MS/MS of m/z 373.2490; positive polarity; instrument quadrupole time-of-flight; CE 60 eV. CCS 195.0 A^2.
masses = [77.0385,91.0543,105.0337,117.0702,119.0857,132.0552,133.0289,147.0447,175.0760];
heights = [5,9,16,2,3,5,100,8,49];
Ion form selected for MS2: [M+H]+
Monoisotopic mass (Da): 372.2413
Major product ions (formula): 175.0760 C11H11O2+, 147.0447 C9H7O2+, 133.0289 C8H5O2+, 105.0337 C7H5O+, 91.0543 C7H7+
Neutral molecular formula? C22H32N2O3
Q: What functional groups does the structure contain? amide; benzene ring; piperazine
Enter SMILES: CC1CN(C(=O)C(C)(C)C)CC(C)N1C(=O)c1cccc2c1OCC2(C)C
What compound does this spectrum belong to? 1-[4-(3,3-dimethyl-2,3-dihydro-1-benzofuran-7-carbonyl)-3,5-dimethylpiperazin-1-yl]-2,2-dimethylpropan-1-one
